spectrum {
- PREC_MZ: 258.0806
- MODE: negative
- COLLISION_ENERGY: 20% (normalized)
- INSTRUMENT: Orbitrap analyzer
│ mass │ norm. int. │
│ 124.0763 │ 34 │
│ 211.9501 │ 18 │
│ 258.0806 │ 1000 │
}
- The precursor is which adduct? [M-H]-
- Candidate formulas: C11H17NO4S (+0.2 ppm), C11H15ClFN3O (-3.4 ppm), C12H10FN5O (+3.6 ppm), C12H13N5S (-5.0 ppm); 11 CHNOPSFCl formulas within 5 ppm
- Write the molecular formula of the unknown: C11H17NO4S
- Proposed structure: O=C(NS(=O)(=O)C1CCOC1)C1CC1C1CC1
